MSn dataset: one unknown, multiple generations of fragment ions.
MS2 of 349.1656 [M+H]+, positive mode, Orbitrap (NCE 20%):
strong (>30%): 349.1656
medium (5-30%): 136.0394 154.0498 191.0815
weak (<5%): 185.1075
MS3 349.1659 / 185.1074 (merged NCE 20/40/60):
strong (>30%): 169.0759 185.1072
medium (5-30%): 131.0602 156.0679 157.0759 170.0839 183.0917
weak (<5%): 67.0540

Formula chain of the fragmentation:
C20H21N4O2+, minus C8H8N2O2 gives C12H13N2+
- Deduce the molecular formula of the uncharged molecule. C20H20N4O2
- Give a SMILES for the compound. Cn1cccc(C(=O)N2CC(n3c(C4CC4)nc4ccccc43)C2)c1=O
